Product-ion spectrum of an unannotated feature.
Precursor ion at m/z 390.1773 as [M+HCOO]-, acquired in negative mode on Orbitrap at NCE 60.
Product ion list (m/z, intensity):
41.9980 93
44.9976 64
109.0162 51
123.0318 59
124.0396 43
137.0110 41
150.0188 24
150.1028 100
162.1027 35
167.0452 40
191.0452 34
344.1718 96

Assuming [M+HCOO]-, subtracting the adduct gives 390.1773 - 44.9982 = 345.1791 Da for the neutral.
Formula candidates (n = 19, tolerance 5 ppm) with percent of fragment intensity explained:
C11H24N9O2P +0.1 ppm, 86%
C15H25F2N5S -2.2 ppm, 100%
C17H23N5O3 -2.9 ppm, 100%
Coverage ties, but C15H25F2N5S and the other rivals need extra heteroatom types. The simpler C17H23N5O3 is right (-2.9 ppm; RDBE 9).
Formulas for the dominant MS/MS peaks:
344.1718 C17H22N5O3-, loss of formic acid from the adduct (CH2O2)
191.0452 C9H7N2O3-, loss of C9H17N3O2
167.0452 C7H7N2O3-, loss of C11H17N3O2
162.1027 C9H12N3-, loss of C9H12N2O5
150.1028 C8H12N3-, loss of C10H12N2O5
124.0396 C6H6NO2-, loss of C12H18N4O3
41.9980 CNO-, loss of C17H24N4O4; cyanate
Annotation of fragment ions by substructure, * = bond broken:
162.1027 *CCC(CC*)c1n[nH]c(CC)n1
This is 3-[4-(5-ETHYL-4H-1,2,4-TRIAZOL-3-YL)PIPERIDINE-1-CARBONYL]-2,6-DIMETHOXYPYRIDINE (C17H23N5O3): CCc1nc(C2CCN(C(=O)c3ccc(OC)nc3OC)CC2)n[nH]1
